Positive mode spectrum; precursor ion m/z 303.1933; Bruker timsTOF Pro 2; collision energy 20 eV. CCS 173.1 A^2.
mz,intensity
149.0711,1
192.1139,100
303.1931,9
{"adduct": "[M+H]+", "formula": "C15H22N6O", "smiles": "CC(C)c1nncn1CCNC(=O)c1[nH]nc2c1CCCC2"}
